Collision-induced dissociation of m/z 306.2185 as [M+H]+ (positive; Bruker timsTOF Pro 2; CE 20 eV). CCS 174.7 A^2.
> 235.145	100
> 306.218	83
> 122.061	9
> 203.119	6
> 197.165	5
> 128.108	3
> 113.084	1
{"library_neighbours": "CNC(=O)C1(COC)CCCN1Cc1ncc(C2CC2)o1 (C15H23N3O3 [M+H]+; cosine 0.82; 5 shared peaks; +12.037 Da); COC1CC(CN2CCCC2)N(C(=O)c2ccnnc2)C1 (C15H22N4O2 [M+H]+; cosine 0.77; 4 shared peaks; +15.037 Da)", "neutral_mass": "305.2103", "formula": "C17H27N3O2", "fragments": "235.145 C13H19N2O2+; 203.119 C12H15N2O+; 197.165 C11H21N2O+; 128.108 C7H14NO+; 122.061 C7H8NO+", "name": "5-cyclopropyl-2-{[(2S,4S)-4-methoxy-2-[(pyrrolidin-1-yl)methyl]pyrrolidin-1-yl]methyl}-1,3-oxazole", "smiles": "COC1CC(CN2CCCC2)N(Cc2ncc(C3CC3)o2)C1"}
